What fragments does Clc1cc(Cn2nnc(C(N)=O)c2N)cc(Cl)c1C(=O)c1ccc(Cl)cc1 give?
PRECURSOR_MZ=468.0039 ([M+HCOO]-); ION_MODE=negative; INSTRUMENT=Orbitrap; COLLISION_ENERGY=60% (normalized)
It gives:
41.9981: 160 CNO-
68.0138: 109
83.0246: 249
110.0355: 999 C4H4N3O-
